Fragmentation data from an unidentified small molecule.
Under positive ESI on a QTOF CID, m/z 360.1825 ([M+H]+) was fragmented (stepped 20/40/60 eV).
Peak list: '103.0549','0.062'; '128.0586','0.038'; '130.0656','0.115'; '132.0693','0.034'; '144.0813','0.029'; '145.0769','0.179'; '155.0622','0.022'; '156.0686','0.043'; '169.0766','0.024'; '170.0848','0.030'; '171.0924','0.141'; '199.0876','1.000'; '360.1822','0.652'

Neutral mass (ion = [M+H]+): 360.1825 - 1.0073 = 359.1752 Da.
Of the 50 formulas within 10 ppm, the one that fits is C21H21N5O (+1.7 ppm, RDBE 14).
With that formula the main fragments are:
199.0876 C12H11N2O+, loss of C9H11N3
171.0924 C11H11N2+, loss of C10H11N3O
156.0686 C10H8N2+, loss of C11H14N3O
145.0769 C9H9N2+, loss of C12H13N3O
130.0656 C9H8N+, loss of C12H14N4O
Suggested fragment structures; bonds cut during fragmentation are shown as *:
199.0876 *C(=O)c1ccc(-n2nc(C)cc2C)cc1
171.0924 *c1ccc(-n2nc(C)cc2C)cc1
145.0769 *Cc1nc2ccccc2n1C
The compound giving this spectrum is 4-(3,5-dimethyl-1H-pyrazol-1-yl)-N-[(1-methyl-1H-1,3-benzodiazol-2-yl)methyl]benzamide, C21H21N5O, SMILES Cc1cc(C)n(-c2ccc(C(=O)NCc3nc4ccccc4n3C)cc2)n1.
